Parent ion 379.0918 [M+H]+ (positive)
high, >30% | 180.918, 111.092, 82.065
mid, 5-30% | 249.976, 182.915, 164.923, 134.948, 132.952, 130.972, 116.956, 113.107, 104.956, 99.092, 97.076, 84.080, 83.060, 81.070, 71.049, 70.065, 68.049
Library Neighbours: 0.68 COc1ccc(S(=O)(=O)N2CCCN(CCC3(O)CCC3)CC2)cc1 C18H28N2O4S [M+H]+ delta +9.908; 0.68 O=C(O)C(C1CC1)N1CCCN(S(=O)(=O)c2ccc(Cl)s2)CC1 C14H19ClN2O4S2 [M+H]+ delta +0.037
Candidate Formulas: C21H12F6 (+0.5 ppm), C14H15N6O5P (+1.0 ppm), C15H23ClN2O3S2 (+1.7 ppm), C14H19ClF4O5 (-3.1 ppm); 172 CHNOPSFCl formulas within 10 ppm
Formula: C15H23ClN2O3S2
Precursor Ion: C15H24ClN2O3S2+
Fragments: 180.918 C4H2ClO2S2+; 113.107 C6H13N2+; 111.092 C6H11N2+; 82.065 C5H8N+; 70.065 C4H8N+
Name: 1-[(5-chlorothiophen-2-yl)sulfonyl]-4-[2-(oxolan-2-yl)ethyl]-1,4-diazepane
Smiles: O=S(=O)(c1ccc(Cl)s1)N1CCCN(CCC2CCCO2)CC1
Instrument: Bruker timsTOF Pro 2
Collision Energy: 60 eV
Ccs: 180.9
